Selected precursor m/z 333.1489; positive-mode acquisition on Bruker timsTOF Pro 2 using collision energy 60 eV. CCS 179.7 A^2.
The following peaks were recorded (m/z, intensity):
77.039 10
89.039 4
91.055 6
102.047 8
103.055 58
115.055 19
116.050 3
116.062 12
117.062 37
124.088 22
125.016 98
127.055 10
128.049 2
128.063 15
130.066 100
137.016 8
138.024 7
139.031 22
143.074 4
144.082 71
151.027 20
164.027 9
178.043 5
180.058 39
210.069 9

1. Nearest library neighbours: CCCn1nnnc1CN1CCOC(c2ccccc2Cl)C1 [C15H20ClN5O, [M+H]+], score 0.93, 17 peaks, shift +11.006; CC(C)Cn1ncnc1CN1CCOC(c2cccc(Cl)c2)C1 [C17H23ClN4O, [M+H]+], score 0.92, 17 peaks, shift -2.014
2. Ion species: [M+H]+
3. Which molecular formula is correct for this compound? C17H21ClN4O
4. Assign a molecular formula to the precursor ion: C17H22ClN4O+
5. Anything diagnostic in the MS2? 125.016 = chlorobenzyl; 77.039 = phenyl
6. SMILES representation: Cn1c(CN2CCOC(c3ccccc3Cl)C2)nnc1C1CC1
